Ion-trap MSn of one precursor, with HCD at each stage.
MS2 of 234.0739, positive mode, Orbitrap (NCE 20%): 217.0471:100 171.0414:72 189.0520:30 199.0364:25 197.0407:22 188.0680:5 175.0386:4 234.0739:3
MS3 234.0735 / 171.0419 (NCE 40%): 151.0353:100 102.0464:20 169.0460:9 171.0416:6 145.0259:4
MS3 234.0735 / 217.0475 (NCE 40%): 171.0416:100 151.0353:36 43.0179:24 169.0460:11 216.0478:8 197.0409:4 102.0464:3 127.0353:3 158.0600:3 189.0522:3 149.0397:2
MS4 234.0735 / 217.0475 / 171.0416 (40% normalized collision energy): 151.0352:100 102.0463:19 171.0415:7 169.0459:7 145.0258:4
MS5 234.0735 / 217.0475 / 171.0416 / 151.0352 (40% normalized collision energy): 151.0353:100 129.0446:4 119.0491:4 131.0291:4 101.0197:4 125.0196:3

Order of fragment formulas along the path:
C10H11F3NO2+, minus CH5NO2 gives C9H6F3+
C10H11F3NO2+, minus H3N gives C10H8F3O2+, minus CH2O2 gives C9H6F3+, minus FH gives C9H5F2+
The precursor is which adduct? [M+H]+. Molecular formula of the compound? C10H10F3NO2. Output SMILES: CC(N)(C(=O)O)c1cccc(C(F)(F)F)c1.
